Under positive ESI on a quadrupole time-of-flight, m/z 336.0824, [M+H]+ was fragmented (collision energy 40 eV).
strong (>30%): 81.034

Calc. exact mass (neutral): 335.0740
Suggest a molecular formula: C15H14FN3O3S
Deduced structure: S(=O)(=O)(c1cn(C)cn1)N(Cc1ccco1)c1ccccc1F
